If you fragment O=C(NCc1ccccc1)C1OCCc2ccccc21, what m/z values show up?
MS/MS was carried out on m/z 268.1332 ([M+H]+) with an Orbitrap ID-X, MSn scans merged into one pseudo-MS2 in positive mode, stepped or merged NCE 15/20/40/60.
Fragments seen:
51.0229 ... 6%,
55.0177 ... 5%,
65.0385 ... 17%,
77.0385 ... 21%,
79.0541 ... 23%,
91.0541 ... 47%,
95.0491 ... 22%,
103.0541 ... 15%,
105.0697 ... 33%,
115.0541 ... 7%,
133.0647 ... 100%,
145.0647 ... 4%,
204.0934 ... 3%,
205.1012 ... 10%,
223.1118 ... 17%,
268.1331 ... 12%
